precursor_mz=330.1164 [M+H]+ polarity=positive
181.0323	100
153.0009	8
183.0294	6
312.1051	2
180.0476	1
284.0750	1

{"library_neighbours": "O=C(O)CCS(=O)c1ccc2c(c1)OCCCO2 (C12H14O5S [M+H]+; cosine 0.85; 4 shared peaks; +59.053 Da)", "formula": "C18H19NO3S", "fragments": "181.0323 C9H9O2S+; 153.0009 C7H5O2S+", "smiles": "CCS(=O)c1ccccc1C(=O)NC1c2ccccc2CC1O", "instrument": "Bruker timsTOF Pro 2", "collision_energy": "20 eV", "ccs": "173.4"}
